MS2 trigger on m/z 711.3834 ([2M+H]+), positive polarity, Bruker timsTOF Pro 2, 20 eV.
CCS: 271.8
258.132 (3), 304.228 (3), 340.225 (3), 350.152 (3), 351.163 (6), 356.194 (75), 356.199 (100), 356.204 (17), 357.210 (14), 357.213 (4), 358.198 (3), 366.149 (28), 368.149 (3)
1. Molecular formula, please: C20H25N3O3
